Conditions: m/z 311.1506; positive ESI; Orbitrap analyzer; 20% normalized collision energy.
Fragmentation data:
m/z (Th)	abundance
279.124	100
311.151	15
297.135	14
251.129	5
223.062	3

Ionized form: [M+H]+. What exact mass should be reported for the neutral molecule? 310.1430. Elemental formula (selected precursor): C17H19N4O2+. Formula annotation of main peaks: 297.135 C16H17N4O2+; 279.124 C16H15N4O+; 251.129 C15H15N4+. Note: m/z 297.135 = C16H17N4O2+. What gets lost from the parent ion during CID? CH4O (methanol) to 279.124. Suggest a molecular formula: C17H18N4O2. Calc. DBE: 11. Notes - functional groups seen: ester; methoxy; nitrile; benzene ring; piperidine. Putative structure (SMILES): COC(=O)C(C#N)c1nc2ccccc2nc1N1CCCCC1. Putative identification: methyl cyano[3-(1-piperidinyl)-2-quinoxalinyl]acetate.
